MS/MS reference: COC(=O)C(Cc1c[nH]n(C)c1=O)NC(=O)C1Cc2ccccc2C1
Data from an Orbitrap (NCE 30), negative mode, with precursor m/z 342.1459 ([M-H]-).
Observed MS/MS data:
m/z 97.0410 | 198 <C4H5N2O-> / 172.0772 | 41 <C11H10NO-> / 200.0720 | 1000 <C12H10NO2-> / 232.0983 | 205 <C13H14NO3->
